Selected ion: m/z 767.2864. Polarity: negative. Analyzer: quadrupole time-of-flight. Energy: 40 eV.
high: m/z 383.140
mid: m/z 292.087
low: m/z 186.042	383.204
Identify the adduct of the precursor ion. [2M-H]-
Theoretical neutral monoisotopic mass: 384.1474
MolecularFormula: C24H20N2O3
